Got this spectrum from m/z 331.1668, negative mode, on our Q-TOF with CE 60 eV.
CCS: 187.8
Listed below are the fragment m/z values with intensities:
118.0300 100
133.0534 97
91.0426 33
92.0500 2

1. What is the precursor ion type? [M-H]-
2. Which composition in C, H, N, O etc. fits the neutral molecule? C18H24N2O4
3. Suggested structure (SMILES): CCC1CCCCN1C(=O)COC(=O)c1ccc(NC(C)=O)cc1
